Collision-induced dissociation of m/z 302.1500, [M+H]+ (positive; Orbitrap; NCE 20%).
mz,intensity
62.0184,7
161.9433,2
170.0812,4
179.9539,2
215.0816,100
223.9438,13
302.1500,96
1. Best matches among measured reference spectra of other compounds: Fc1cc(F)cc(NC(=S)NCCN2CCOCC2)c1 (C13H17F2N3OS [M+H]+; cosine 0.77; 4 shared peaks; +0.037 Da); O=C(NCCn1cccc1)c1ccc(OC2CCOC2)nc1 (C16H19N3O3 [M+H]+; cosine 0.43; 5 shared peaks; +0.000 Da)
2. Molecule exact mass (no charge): 301.1426
3. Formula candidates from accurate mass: C16H19N3O3 (+0.3 ppm), C10H25Cl2N5O (-3.0 ppm), C10H20N7O2P (+3.7 ppm), C11H19F4N3O2 (+4.6 ppm); 14 CHNOPSFCl formulas within 5 ppm
4. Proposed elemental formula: C16H19N3O3
5. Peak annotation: 215.0816 C12H11N2O2+
